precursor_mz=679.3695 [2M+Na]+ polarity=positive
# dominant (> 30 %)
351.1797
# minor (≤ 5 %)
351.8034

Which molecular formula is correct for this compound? C18H24N4O2
Instrument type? Bruker timsTOF Pro 2
Collision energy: 60 eV
CCS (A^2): 254.9
